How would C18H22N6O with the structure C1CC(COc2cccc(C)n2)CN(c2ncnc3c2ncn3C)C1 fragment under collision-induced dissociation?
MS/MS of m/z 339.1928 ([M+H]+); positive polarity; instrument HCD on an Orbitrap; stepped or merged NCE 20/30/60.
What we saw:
81.0697 2 C6H9+
135.0664 2 C6H7N4+
149.0821 3
150.0773 3 C6H8N5+
162.0772 9 C7H8N5+
176.0930 72 C8H10N5+
202.1085 4 C10H12N5+
230.1401 100 C12H16N5+
339.1929 6 C18H23N6O+
